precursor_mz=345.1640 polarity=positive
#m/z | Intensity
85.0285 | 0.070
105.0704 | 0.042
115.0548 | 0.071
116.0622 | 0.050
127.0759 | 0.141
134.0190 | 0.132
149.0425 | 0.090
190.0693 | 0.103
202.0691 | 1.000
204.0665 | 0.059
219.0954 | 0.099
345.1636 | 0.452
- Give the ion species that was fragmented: [M+H]+
- Neutral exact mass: 344.1558
- Which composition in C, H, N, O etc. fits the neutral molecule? C19H24N2O2S
- Ion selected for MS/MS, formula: C19H25N2O2S+
- Translate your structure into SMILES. Cc1sc(CCNC(=O)CCC2CCCO2)nc1-c1ccccc1
- Which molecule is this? N-[2-(5-methyl-4-phenyl-1,3-thiazol-2-yl)ethyl]-3-(oxolan-2-yl)propanamide
- Instrument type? Bruker timsTOF Pro 2
- Energy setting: 20/40/60 eV combined
- Collision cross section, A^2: 183.3
